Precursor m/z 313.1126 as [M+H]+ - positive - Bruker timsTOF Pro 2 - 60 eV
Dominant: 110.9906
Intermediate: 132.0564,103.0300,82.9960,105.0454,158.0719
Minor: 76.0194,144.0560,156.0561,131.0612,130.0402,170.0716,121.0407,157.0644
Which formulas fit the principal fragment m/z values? 158.0719 C9H8N3+, 132.0564 C7H6N3+, 110.9906 C5H3OS+, 105.0454 C6H5N2+, 103.0300 C6H3N2+, 82.9960 C4H3S+, 76.0194 C5H2N+
What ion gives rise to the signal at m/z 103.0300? C6H3N2+
What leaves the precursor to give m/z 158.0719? C7H9NOS
What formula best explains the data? C16H16N4OS
RDBE: 11
Q: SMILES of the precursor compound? N#Cc1ccc(N2CCC(NC(=O)c3cccs3)CC2)nc1
Known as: N-[1-(5-cyanopyridin-2-yl)piperidin-4-yl]thiophene-2-carboxamide
